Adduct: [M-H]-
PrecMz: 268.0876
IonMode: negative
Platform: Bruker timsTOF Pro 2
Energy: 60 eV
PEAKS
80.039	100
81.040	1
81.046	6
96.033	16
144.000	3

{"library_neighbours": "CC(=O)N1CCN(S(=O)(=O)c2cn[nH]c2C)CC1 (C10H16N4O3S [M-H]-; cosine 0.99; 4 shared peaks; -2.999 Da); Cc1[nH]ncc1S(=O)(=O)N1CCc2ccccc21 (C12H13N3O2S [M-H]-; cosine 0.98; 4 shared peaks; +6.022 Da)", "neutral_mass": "269.0946", "formula": "C10H15N5O2S", "groups": "sulfonamide; pyrazole", "smiles": "Cc1[nH]ncc1S(=O)(=O)N(C)Cc1cnn(C)c1"}
